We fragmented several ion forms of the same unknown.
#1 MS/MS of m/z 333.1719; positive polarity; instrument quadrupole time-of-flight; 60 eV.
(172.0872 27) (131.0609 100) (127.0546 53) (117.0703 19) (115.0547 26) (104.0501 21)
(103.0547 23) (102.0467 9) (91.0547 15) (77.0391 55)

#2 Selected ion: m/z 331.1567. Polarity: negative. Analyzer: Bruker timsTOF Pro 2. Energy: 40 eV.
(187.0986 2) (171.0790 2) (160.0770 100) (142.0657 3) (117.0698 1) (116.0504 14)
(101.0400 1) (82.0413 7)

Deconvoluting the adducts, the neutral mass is 332.1646 from 333.1719 as [M+H]+; 332.1640 from 331.1567 as [M-H]-.
Give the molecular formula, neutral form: C20H20N4O. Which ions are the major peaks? from the [M+H]+ precursor, 172.0872 C10H10N3+; 127.0546 C10H7+; 115.0547 C9H7+; 103.0547 C8H7+; 77.0391 C6H5+. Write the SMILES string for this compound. Cc1nc(C(NC(=O)C2CC2c2ccccc2)c2ccccc2)n[nH]1.
